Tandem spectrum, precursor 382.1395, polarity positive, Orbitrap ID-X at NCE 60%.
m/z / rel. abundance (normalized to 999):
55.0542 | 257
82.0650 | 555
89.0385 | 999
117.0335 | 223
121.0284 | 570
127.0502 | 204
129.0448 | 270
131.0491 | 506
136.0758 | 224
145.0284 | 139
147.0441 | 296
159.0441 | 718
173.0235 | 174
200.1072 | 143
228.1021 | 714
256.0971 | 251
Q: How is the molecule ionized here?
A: [M+H]+
Q: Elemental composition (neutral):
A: C20H19N3O5
Q: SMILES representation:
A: COc1cncc(OC2CCCN(C(=O)c3cc(=O)c4ccccc4o3)C2)n1
